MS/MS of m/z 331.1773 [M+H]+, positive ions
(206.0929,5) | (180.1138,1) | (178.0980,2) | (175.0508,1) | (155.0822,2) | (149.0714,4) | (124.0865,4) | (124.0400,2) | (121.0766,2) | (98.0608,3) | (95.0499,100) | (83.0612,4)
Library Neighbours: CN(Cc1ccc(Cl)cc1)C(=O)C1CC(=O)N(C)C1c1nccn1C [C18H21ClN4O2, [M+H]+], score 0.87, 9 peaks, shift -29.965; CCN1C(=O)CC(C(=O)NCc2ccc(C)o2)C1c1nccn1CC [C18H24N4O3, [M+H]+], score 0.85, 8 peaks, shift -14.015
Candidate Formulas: C10H22N10OS (+0.4 ppm), C17H22N4O3 (+2.5 ppm), C11H24F2N4O5 (-4.4 ppm), C14H26N4O3S (-7.7 ppm); 39 CHNOPSFCl formulas within 10 ppm
Formula: C17H22N4O3
Fragments: 206.0929 C10H12N3O2+, 149.0714 C8H9N2O+, 124.0865 C6H10N3+, 95.0499 C6H7O+, 83.0612 C4H7N2+
Groups: amide, lactam, furan, imidazole
Smiles: CN(Cc1ccc(C)o1)C(=O)C1CC(=O)N(C)C1c1nccn1C
Instrument: Bruker timsTOF Pro 2
Collision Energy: 40 eV
Ccs: 178.8
